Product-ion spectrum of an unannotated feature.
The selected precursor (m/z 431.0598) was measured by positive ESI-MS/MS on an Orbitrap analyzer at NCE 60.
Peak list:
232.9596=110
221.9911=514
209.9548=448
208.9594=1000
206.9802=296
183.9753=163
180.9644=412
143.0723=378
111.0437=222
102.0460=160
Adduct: [M+H]+
Formula: C20H19BrN2O4
Smiles: CC1=C(C(=O)OCCOc2ccccc2)C(c2ccc(Br)cc2)NC(=O)N1
